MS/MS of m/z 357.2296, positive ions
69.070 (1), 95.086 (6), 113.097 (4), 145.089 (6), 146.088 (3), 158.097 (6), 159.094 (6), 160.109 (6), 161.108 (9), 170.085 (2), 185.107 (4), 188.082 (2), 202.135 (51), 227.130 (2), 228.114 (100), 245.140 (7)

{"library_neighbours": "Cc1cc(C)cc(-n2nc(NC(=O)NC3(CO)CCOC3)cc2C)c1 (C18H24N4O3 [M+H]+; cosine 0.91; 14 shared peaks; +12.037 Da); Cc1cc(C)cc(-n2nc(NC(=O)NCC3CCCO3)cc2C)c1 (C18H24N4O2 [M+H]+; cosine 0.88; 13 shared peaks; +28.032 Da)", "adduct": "[M+H]+", "neutral_mass": "356.2212", "formula": "C20H28N4O2", "precursor_ion": "C20H29N4O2+", "fragments": "245.140 C13H17N4O+, 228.114 C13H14N3O+, 202.135 C12H16N3+, 185.107 C12H13N2+, 113.097 C7H13O+, 95.086 C7H11+", "smiles": "Cc1cc(C)cc(-n2nc(NC(=O)NC(C)C3CCOCC3)cc2C)c1", "instrument": "Bruker timsTOF Pro 2", "collision_energy": "40 eV", "ccs": "201.3"}
